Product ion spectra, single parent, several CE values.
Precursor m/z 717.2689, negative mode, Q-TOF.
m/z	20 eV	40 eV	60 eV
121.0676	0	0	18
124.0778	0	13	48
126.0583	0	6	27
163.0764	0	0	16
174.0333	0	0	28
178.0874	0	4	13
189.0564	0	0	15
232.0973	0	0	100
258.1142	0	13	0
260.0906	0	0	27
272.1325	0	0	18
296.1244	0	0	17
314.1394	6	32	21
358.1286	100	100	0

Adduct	[2M-H]-
Fragments	358.1286 C19H20NO6-, 314.1394 C18H20NO4-, 126.0583 C6H8NO2-, 124.0778 C7H10NO-, 121.0676 C8H9O-
Formula	C19H21NO6
Smiles	COc1ccc2c(c1)OCC(C(=O)N(C)Cc1cc(C(=O)O)c(C)o1)C2
